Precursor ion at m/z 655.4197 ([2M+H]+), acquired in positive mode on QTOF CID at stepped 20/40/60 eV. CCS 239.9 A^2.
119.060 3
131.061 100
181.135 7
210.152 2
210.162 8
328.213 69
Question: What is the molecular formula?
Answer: C18H25N5O
Question: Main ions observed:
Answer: 328.213 C18H26N5O+, 210.162 C11H20N3O+, 131.061 C8H7N2+
Question: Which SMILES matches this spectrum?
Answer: C1CN(C(=O)NCc2cnn3ccccc23)CC12CCCN(C)C2
